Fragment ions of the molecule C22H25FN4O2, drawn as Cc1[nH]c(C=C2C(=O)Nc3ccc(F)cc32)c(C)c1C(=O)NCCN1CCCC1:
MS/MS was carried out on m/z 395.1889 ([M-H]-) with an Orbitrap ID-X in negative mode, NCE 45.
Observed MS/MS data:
ABUNDANT [30-100%]: 255.0929. LESS ABUNDANT [5-30%]: 41.9980 296.0830 395.1880. LOW ABUNDANCE [0-5%]: 254.0849 310.0991.
